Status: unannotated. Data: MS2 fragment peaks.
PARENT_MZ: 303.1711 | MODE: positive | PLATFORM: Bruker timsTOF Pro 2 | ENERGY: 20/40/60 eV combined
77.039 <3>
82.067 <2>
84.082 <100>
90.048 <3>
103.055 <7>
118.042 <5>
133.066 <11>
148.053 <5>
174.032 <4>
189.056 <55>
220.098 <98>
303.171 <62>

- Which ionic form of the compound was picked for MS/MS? [M+H]+
- Which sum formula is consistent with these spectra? C17H22N2O3
- SMILES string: COc1cccc2c(C)c(C(=O)N(C)C3CCNCC3)oc12
- What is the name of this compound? 7-methoxy-N,3-dimethyl-N-(piperidin-4-yl)-1-benzofuran-2-carboxamide
